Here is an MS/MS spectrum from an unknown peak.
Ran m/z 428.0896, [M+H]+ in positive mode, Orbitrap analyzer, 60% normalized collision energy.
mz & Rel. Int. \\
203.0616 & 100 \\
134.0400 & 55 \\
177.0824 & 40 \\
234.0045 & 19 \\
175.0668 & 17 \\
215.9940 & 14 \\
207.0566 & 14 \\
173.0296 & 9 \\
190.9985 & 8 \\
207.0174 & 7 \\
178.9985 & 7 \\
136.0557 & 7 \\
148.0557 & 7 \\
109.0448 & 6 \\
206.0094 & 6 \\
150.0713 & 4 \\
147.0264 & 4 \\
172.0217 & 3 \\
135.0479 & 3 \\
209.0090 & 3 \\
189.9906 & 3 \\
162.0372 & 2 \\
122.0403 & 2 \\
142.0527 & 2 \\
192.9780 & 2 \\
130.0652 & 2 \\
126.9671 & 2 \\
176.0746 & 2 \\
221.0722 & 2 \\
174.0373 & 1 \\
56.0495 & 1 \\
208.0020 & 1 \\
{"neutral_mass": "427.0824", "fragments": "234.0045 C11H8NOS2+, 215.9940 C11H6NS2+, 203.0616 C11H8FN2O+, 177.0824 C10H10FN2+, 175.0668 C10H8FN2+", "formula": "C21H18FN3O2S2", "smiles": "Cn1nc(-c2ccc(F)cc2)cc1C(=O)NCC(O)c1ccc(-c2cccs2)s1", "name": "N-(2-{[2,2'-bithiophene]-5-yl}-2-hydroxyethyl)-3-(4-fluorophenyl)-1-methyl-1H-pyrazole-5-carboxamide"}
